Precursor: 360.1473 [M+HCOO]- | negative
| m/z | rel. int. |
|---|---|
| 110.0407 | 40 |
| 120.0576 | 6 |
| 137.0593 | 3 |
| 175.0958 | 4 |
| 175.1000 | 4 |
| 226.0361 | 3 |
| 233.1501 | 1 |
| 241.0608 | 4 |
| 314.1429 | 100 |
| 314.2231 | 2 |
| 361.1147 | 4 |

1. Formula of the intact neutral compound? C16H18FN5O
2. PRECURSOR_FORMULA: C17H19FN5O3-
3. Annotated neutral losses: CH2O2 (formic acid from the adduct) to 314.1429
4. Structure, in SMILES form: Nc1nccnc1C(=O)N1CCC(Nc2ccc(F)cc2)CC1
5. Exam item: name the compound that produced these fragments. 3-{4-[(4-fluorophenyl)amino]piperidine-1-carbonyl}pyrazin-2-amine
6. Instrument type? Bruker timsTOF Pro 2
7. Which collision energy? stepped 20/40/60 eV
8. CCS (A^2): 182.8
